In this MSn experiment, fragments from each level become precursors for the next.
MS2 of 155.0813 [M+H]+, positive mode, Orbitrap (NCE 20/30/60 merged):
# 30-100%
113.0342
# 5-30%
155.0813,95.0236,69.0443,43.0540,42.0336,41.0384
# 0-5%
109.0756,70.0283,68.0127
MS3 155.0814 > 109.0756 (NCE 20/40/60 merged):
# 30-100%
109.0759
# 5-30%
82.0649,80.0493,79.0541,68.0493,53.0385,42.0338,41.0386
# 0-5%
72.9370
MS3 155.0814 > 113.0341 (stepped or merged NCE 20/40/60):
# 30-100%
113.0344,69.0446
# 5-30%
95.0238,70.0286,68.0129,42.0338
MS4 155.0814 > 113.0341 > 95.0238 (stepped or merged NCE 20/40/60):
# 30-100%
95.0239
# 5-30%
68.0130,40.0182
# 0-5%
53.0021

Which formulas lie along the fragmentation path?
C7H11N2O2+ -(CH2O2)-> C6H9N2+
C7H11N2O2+ -(C3H6)-> C4H5N2O2+ -(H2O)-> C4H3N2O+
FORMULA: C7H10N2O2
SMILES: CC(C)n1cc(C(=O)O)cn1
